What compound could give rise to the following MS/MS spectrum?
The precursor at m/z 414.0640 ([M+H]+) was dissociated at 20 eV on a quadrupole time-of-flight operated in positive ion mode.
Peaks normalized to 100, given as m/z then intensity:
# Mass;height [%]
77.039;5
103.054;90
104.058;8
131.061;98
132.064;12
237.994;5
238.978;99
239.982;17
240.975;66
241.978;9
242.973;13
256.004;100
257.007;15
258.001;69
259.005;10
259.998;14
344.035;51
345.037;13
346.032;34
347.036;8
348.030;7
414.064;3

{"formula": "C18H13Cl2N7O", "smiles": "O=C(NC(c1ccccc1)c1nn[nH]n1)c1ccn(-c2ccc(Cl)cc2Cl)n1", "name": "1-(2,4-dichlorophenyl)-N-[phenyl(1H-1,2,3,4-tetrazol-5-yl)methyl]-1H-pyrazole-3-carboxamide"}
